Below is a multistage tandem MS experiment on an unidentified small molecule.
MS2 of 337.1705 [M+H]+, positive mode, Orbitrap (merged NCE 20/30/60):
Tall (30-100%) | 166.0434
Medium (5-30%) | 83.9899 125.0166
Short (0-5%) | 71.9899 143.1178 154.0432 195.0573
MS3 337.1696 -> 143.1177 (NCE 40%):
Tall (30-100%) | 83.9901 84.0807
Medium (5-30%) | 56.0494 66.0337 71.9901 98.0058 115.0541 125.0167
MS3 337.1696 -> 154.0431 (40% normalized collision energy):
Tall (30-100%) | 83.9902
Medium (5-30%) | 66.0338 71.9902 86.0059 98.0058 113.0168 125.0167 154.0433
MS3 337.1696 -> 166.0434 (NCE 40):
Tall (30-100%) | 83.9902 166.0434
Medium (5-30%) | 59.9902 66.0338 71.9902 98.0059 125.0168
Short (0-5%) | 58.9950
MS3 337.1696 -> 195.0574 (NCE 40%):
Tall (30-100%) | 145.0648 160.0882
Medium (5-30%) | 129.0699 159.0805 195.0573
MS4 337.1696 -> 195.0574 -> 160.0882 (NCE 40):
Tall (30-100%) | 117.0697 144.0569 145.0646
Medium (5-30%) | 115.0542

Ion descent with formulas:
C16H25N4O2S+ -(C10H17NO2)-> C6H8N3S+
C16H25N4O2S+ -(C9H17NO2)-> C7H8N3S+
From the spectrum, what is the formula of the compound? C16H24N4O2S
Translate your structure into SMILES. Cc1nn2c(CNC3CCOC4(CCOCC4)C3)c(C)nc2s1
